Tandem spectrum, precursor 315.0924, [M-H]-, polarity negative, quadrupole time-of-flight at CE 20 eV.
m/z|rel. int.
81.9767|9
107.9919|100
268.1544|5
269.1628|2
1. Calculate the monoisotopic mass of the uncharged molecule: 316.0994
2. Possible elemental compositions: C16H22Cl2O2 (0.0 ppm), C15H16N4O2S (+0.9 ppm), C20H13FN2O (-4.8 ppm), C11H16N4O7 (-7.0 ppm); 59 CHNOPSFCl formulas within 10 ppm
3. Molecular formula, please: C15H16N4O2S
4. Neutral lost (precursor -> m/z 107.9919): C10H13N3O2
5. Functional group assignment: amide; nitrile; thiophene; pyrazole
6. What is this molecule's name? 3-cyano-N-[(2R,3S)-2-(1-methyl-1H-pyrazol-4-yl)oxan-3-yl]thiophene-2-carboxamide
7. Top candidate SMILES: Cn1cc(C2OCCCC2NC(=O)c2sccc2C#N)cn1
